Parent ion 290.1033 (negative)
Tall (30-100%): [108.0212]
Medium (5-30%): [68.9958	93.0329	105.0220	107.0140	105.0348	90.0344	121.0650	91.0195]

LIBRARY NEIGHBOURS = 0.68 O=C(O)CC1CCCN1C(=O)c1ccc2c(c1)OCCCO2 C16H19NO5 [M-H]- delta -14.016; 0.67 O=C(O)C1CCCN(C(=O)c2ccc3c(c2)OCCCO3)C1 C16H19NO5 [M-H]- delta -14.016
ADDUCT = [M-H]-
FORMULA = C15H17NO5
SMILES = O=C(O)C1CCN(C(=O)c2ccc3c(c2)OCCCO3)C1
NAME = 1-(3,4-dihydro-2H-1,5-benzodioxepine-7-carbonyl)pyrrolidine-3-carboxylic acid
INSTRUMENT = Bruker timsTOF Pro 2
COLLISION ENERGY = 60 eV
CCS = 179.0
